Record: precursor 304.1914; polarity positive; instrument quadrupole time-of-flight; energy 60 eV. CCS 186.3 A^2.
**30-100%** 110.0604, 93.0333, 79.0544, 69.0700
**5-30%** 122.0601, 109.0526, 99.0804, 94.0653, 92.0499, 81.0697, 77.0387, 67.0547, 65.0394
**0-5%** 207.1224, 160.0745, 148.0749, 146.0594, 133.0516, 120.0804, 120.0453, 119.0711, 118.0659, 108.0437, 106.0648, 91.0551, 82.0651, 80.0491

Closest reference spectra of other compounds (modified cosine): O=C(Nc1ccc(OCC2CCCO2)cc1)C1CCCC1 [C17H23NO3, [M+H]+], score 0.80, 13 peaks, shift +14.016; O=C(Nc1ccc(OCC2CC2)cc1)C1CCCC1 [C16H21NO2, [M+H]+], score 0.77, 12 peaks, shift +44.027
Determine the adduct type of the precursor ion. [M+H]+
State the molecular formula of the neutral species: C18H25NO3
Formula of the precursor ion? C18H26NO3+
Class-specific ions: 77.0387 = phenyl
Identify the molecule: N-{4-[(oxan-4-yl)methoxy]phenyl}cyclopentanecarboxamide
Which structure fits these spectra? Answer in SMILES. O=C(Nc1ccc(OCC2CCOCC2)cc1)C1CCCC1
